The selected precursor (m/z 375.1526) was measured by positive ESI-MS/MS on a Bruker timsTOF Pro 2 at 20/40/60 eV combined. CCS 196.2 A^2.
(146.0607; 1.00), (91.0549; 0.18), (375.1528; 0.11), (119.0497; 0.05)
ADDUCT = [M+H]+
FORMULA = C20H20F2N2O3
FRAGMENTS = 119.0497 C8H7O+
SMILES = COc1ccc(CN2CCOC(c3cccc(OC(F)F)c3)C2)cc1C#N
